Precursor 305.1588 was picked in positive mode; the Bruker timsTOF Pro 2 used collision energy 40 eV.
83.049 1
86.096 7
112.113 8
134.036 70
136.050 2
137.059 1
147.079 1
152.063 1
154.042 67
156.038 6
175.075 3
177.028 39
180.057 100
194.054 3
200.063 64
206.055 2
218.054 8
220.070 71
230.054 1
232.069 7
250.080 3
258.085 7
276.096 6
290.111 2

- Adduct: [M+H]+
- How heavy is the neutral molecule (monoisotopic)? 304.1511
- Candidate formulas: C13H19F3N4O (+1.4 ppm), C18H24O2S (+6.0 ppm), C15H20N4O3 (-6.6 ppm); 23 CHNOPSFCl formulas within 10 ppm
- Molecular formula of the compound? C13H19F3N4O
- What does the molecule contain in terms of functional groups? amide; tertiary amine; piperidine; pyrazole; trifluoromethyl
- Can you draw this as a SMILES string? Cn1ncc(C(=O)NCCN2CCCCC2)c1C(F)(F)F
